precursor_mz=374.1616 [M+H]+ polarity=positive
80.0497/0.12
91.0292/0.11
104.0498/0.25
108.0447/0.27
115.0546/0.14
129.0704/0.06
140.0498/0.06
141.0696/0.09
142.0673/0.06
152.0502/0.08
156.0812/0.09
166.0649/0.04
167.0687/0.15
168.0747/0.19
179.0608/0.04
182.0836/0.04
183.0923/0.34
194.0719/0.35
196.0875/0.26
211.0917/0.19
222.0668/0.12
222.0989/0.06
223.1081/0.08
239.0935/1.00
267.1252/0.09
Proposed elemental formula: C21H19N5O2. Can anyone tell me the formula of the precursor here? C21H20N5O2+. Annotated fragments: 239.0935 C13H11N4O+, 196.0875 C12H10N3+, 194.0719 C12H8N3+, 108.0447 C6H6NO+, 80.0497 C5H6N+. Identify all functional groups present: amide, benzene ring, pyridine, pyrazole. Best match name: 1-ethyl-N-[(6-hydroxypyridin-3-yl)methyl]-6-phenyl-1H-pyrazolo[3,4-b]pyridine-4-carboxamide. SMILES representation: CCn1ncc2c(C(=O)NCc3ccc(O)nc3)cc(-c3ccccc3)nc21. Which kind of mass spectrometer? Bruker timsTOF Pro 2. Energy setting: 60 eV. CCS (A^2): 199.0.
